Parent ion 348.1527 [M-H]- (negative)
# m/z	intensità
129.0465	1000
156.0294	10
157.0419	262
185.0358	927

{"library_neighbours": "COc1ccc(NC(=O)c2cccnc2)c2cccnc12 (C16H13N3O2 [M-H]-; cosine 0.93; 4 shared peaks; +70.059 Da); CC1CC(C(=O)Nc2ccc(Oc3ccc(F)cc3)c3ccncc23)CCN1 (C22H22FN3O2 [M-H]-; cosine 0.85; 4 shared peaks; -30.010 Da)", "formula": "C18H21F2N3O2", "fragments": "185.0358 C10H5N2O2-", "smiles": "COc1ccc(NC(=O)C2CCN(CC(F)F)CC2)c2cccnc12", "instrument": "Bruker timsTOF Pro 2", "collision_energy": "60 eV", "ccs": "187.6"}
